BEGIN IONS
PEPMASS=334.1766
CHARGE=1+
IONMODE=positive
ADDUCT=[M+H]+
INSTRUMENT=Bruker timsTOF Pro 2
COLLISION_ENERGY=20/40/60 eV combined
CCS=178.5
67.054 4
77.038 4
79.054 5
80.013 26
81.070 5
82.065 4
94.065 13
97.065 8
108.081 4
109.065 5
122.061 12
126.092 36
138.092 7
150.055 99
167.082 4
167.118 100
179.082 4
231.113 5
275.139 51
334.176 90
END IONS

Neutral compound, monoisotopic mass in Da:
333.1689
Formula, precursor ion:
C17H24N3O4+
Assign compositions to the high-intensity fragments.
275.139 C15H19N2O3+; 167.118 C9H15N2O+; 150.055 C8H8NO2+
Which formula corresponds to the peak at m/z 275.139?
C15H19N2O3+
Loss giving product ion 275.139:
C2H5NO
Molecular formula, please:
C17H23N3O4
From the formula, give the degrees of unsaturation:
8
Anyone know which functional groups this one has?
amide, pyrrolidine
Proposed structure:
c12noc(C(=O)N3CC4COCCC4(C(=O)NC)C3)c1CCCC2
